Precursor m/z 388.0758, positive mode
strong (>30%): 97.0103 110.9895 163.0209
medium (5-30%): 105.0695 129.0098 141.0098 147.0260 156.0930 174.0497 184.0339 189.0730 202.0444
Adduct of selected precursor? [M+H-H2O]+. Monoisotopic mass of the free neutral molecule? 405.0802. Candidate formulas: C10H18ClF2N7O4S (-1.7 ppm), C15H18Cl2F5N3 (-1.7 ppm), C20H20ClNO4S (-2.6 ppm), C20H17ClFNO5 (+2.9 ppm), C24H11F4NO (+3.5 ppm); 106 CHNOPSFCl formulas within 5 ppm. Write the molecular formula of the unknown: C20H20ClNO4S. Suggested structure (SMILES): CC(C)(Oc1ccc(Cl)cc1)C(=O)NCC(O)c1ccc(-c2ccsc2)o1. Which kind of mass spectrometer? Orbitrap ID-X. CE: NCE 60.
